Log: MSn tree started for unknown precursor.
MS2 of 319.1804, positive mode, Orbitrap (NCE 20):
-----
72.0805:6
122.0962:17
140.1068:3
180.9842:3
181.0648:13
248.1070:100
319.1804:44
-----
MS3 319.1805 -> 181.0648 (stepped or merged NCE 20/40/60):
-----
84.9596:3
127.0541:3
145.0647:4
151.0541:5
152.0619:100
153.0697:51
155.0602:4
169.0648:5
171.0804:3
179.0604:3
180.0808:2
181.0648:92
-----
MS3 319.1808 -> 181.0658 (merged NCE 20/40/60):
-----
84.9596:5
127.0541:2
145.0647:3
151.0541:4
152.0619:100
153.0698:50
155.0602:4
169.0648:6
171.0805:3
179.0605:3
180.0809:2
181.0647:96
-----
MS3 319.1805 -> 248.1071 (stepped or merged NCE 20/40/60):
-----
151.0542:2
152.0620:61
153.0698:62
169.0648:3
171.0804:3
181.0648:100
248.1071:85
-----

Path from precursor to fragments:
C21H23N2O+ -(C8H14N2)-> C13H9O+
C21H23N2O+ -(C8H14N2)-> C13H9O+
C21H23N2O+ -(C4H9N)-> C17H14NO+
{"adduct": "[M+H]+", "formula": "C21H22N2O", "smiles": "O=C(NCC#CCN1CCCC1)c1ccc(-c2ccccc2)cc1"}
